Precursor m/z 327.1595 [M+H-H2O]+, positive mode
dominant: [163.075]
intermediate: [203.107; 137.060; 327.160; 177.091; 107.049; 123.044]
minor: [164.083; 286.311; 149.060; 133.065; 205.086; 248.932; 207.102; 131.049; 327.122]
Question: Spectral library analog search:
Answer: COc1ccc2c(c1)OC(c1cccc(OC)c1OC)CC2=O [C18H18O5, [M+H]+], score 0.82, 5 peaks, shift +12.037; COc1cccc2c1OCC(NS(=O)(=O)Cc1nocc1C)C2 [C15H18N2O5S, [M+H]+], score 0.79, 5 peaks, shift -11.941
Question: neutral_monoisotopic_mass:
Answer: 344.1624
Question: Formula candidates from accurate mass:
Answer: C11H26F2N6S2 (-0.2 ppm), C20H24O5 (+1.2 ppm), C21H28S2 (-1.3 ppm), C15H27F3O3S (-1.5 ppm), C13H21F5N4O (-2.2 ppm); 26 CHNOPSFCl formulas within 5 ppm
Question: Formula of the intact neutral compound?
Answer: C20H24O5
Question: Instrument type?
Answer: Orbitrap ID-X
Question: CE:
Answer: NCE 15%
